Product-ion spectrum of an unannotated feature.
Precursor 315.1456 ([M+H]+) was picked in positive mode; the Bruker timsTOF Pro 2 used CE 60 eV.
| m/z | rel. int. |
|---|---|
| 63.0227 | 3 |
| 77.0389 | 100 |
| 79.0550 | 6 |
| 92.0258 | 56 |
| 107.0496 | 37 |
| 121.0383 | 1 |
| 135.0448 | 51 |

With [M+H]+ as the ion type, we get M = 315.1456 - 1.0073 = 314.1383.
Taking C16H18N4O3 from the 41 candidates at 10 ppm (+1.4 ppm error, RDBE 10).
MS2 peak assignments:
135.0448 C8H7O2+, loss of C8H12N4O; methylenedioxybenzyl or methoxybenzoyl
107.0496 C7H7O+, loss of C9H12N4O2
92.0258 C4H2N3+, loss of C12H17NO3
79.0550 C6H7+, loss of C10H12N4O3
77.0389 C6H5+, loss of C10H14N4O3; phenyl
Suggested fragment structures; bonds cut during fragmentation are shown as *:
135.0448 *C(=O)c1ccc(OC)cc1
107.0496 *c1ccc(OC)cc1
79.0550 *c1ccc(*)cc1
77.0389 *c1ccc(*)cc1
Output: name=N-{2-[(4-methoxyphenyl)formamido]ethyl}-4-methylpyrimidine-5-carboxamide; formula=C16H18N4O3; smiles=COc1ccc(C(=O)NCCNC(=O)c2cncnc2C)cc1
